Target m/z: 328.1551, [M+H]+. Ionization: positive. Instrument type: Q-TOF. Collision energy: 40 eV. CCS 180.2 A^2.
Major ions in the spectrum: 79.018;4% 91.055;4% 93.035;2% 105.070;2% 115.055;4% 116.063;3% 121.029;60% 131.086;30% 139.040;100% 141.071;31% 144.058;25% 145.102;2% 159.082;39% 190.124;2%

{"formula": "C19H21NO4", "smiles": "c1(C(=O)O)cc(CN(C)C(=O)C2CC2c2ccccc2C)oc1C"}
